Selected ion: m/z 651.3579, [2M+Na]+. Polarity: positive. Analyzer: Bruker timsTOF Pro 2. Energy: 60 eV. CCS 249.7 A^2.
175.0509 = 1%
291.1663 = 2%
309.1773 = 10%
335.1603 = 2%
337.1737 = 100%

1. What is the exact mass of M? 314.1842
2. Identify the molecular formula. C15H26N2O5
3. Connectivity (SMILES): C1(=O)C(O)CCCCN1CC(=O)N1CCC(O)(COC)CC1
4. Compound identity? 3-hydroxy-1-{2-[4-hydroxy-4-(methoxymethyl)piperidin-1-yl]-2-oxoethyl}azepan-2-one
